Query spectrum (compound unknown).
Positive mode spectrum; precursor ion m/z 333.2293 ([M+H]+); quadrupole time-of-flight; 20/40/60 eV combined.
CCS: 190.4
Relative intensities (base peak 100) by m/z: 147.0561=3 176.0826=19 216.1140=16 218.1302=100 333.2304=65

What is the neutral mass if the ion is [M+H]+? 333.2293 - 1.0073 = 332.2220 Da.
Taking C18H28N4O2 from the 15 candidates at 10 ppm (+2.4 ppm error, RDBE 7).
Product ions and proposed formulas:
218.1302 C12H16N3O+, loss of C6H13NO
216.1140 C12H14N3O+, loss of C6H15NO
176.0826 C9H10N3O+, loss of C9H19NO
We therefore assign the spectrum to C(NC(=O)N1CC(C)OCC1C)c1cc(C)nc(N2CCCC2)c1, a compound of formula C18H28N4O2.
